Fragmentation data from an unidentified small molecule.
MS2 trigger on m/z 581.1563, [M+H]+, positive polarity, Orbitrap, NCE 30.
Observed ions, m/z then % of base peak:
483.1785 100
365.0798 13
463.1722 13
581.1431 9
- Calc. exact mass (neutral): 580.1483
- Molecular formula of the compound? C23H26FN6O9P
- Calculate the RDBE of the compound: 14
- What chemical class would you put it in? Aniline and substituted anilines
- Functional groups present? lactam; methoxy; aniline nitrogen; phosphate; benzene ring; pyridine; pyrimidine
- Can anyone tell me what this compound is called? Fostamatinib
- Best-matching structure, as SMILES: COc1cc(Nc2ncc(F)c(Nc3ccc4c(n3)N(COP(=O)(O)O)C(=O)C(C)(C)O4)n2)cc(OC)c1OC
